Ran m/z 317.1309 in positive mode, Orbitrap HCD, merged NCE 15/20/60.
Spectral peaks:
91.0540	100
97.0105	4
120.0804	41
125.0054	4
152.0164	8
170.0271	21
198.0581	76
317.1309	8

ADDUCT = [M+H]+
NEUTRAL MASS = 316.1245
FRAGMENTS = 198.0581 C9H12NO2S+; 120.0804 C8H10N+; 91.0540 C7H7+
DIAGNOSTIC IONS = 91.0540 = benzyl/tropylium
FORMULA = C17H20N2O2S
GROUPS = ester; tertiary amine; benzene ring; thiophene
NAME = Tinoridine
SMILES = CCOC(=O)c1c(N)sc2c1CCN(Cc1ccccc1)C2
